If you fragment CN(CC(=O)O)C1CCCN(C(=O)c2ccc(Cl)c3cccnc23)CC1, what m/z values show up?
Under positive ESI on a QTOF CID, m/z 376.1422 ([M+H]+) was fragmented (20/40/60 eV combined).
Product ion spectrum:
mz <- c(126.034, 127.042, 162.011, 190.006, 287.095, 376.143)
rel <- c(3, 3, 24, 100, 31, 21)
